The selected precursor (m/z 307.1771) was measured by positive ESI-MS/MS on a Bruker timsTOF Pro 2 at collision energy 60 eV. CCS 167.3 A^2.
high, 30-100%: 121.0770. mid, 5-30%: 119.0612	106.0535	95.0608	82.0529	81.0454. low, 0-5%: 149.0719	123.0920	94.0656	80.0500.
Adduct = [M+H]+
Neutral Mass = 306.1692
Formula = C15H22N4O3
Rdbe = 7
Groups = amide, methoxy, piperazine, imidazole
Smiles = COCC(=O)N1CCN(C(=O)C2CCCc3nccn32)CC1
Name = 1-(4-{5H,6H,7H,8H-imidazo[1,2-a]pyridine-5-carbonyl}piperazin-1-yl)-2-methoxyethan-1-one
